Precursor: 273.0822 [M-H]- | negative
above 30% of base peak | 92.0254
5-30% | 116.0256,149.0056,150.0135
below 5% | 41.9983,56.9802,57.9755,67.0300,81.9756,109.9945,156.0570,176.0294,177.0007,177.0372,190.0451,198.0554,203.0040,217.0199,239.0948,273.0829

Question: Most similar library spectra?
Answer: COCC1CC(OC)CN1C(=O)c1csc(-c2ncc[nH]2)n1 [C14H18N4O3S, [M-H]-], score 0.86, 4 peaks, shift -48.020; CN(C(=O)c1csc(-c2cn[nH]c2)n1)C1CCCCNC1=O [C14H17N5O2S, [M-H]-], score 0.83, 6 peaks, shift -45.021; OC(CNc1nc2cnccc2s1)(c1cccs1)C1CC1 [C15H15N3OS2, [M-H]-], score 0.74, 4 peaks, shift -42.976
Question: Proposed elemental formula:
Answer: C13H14N4OS
Question: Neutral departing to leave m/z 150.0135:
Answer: C7H9NO
Question: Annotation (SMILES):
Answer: C1CC1N(CC=C)C(=O)c1csc(-c2cnc[nH]2)n1
Question: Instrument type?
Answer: Orbitrap ID-X
Question: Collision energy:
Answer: NCE 45
